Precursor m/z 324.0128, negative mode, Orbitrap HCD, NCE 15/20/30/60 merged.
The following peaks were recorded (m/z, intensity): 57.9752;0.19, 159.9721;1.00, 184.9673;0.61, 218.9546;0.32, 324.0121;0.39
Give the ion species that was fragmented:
[M-H]-
Which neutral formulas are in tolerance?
C11H9FN5O2PS (+0.7 ppm), C7H14F2NO7PS (+1.3 ppm), C14H13Cl2N3S (-2.0 ppm), C17H8FNO3S (-2.5 ppm), C10H14ClFN3O2PS (-5.0 ppm); 43 CHNOPSFCl formulas within 5 ppm
Chemical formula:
C14H13Cl2N3S
Can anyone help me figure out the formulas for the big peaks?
218.9546 C7H5Cl2N2S-; 159.9721 C6H4Cl2N-; 57.9752 CNS-
Can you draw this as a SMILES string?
c1(CCNC(=S)Nc2ccc(Cl)c(Cl)c2)ccccn1
